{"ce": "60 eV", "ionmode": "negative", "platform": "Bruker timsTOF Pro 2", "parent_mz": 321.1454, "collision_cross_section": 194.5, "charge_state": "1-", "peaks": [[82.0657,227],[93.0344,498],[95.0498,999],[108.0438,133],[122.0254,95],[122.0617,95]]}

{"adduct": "[M-H]-", "formula": "C16H22N2O5", "smiles": "Cc1cc(C(=O)N2CCN(C3(C(=O)O)CCOC3)CC2)c(C)o1"}
